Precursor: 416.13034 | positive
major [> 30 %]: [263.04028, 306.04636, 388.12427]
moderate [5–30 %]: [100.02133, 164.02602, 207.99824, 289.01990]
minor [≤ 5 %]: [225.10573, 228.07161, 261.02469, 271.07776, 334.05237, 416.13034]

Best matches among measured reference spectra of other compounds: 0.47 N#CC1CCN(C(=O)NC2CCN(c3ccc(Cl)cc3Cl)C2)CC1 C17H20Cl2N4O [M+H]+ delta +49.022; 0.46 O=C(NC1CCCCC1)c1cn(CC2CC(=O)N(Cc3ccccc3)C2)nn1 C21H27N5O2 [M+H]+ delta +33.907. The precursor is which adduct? [M+H]+. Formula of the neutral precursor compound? C20H22ClN5OS. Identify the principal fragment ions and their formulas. 225.10573 C11H17N2OS+, 100.02133 C4H6NS+. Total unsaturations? 12. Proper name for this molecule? 2-[1-(4-chlorophenyl)-5-methyl-1H-1,2,3-triazol-4-yl]-N-cyclohexyl-4-methyl-1,3-thiazole-5-carboxamide. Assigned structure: Cc1nc(-c2nnn(-c3ccc(Cl)cc3)c2C)sc1C(=O)NC1CCCCC1. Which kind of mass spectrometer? Orbitrap ID-X. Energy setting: NCE 30.
